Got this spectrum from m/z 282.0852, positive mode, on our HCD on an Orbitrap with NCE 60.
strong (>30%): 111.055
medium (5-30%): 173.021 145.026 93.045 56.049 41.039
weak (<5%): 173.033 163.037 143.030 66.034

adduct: [M+H]+
candidate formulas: C8H16FN5OS2 (-0.4 ppm), C13H10F3N3O (+1.2 ppm), C11H7N9O (+2.0 ppm), C10H20ClN3S2 (-2.8 ppm), C10H12ClN7O (-4.5 ppm); 14 CHNOPSFCl formulas within 5 ppm
formula: C13H10F3N3O
fragments: 173.021 C8H4F3O+, 145.026 C7H4F3+, 93.045 C5H5N2+
class: Benzenoids > Benzene and substituted derivatives > Trifluoromethylbenzenes
groups: amide; benzene ring; pyridine; trifluoromethyl
smiles: Nc1ccc(NC(=O)c2ccc(C(F)(F)F)cc2)nc1
name: TFAP
